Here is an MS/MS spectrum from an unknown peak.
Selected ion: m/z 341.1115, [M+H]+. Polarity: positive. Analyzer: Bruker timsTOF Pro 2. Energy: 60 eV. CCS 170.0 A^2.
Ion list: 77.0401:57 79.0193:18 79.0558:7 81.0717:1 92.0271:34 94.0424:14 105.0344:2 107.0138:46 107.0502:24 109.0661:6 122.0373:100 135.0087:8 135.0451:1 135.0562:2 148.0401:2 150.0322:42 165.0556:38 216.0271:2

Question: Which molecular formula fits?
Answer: C16H15F3N2O3
Question: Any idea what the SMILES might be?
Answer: COc1ccc(OC)c(C(=O)N(CC(F)(F)F)c2ccccn2)c1
